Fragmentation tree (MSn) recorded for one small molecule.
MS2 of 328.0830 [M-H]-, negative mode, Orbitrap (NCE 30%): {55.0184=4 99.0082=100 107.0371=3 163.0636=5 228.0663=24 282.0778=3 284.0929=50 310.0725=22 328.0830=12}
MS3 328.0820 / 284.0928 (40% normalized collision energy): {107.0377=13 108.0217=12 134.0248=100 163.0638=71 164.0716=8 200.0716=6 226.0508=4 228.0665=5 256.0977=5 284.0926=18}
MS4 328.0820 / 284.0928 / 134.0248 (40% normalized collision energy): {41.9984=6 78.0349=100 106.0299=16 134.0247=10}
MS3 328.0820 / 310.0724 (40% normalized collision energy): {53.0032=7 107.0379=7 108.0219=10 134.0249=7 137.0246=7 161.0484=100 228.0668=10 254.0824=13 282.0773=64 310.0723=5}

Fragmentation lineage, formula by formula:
C17H14NO6-, minus CO2 gives C16H14NO4-, minus C9H10O2 gives C7H4NO2-
C17H14NO6-, minus H2O gives C17H12NO5-
formula: C17H15NO6
smiles: O=C(O)CCC(=O)Nc1ccc(Oc2ccc3c(c2)OCO3)cc1
